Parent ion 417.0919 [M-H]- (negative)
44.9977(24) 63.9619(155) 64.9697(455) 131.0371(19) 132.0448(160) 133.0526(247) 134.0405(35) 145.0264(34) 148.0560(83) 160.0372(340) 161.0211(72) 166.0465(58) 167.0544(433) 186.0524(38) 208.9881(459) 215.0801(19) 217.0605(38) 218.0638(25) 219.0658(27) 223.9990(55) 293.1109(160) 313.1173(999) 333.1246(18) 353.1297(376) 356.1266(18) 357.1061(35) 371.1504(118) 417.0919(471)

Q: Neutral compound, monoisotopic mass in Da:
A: 418.0997
Q: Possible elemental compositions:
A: C10H17F3N8O5S (-0.7 ppm), C18H21F3N2O2S2 (-1.1 ppm), C13H19FN8O3S2 (-3.3 ppm), C14H24ClFN2O7S (+3.6 ppm), C17H20F2N2O6S (-4.4 ppm); 126 CHNOPSFCl formulas within 5 ppm
Q: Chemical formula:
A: C18H21F3N2O2S2
Q: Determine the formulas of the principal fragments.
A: 145.0264 C7H4F3-, 64.9697 HO2S-, 63.9619 O2S-
Q: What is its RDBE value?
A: 8
Q: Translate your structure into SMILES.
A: N(CCN1CCC(c2cccs2)CC1)S(=O)(=O)c1ccc(C(F)(F)F)cc1
Q: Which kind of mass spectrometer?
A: Orbitrap ID-X
Q: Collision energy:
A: NCE 45%
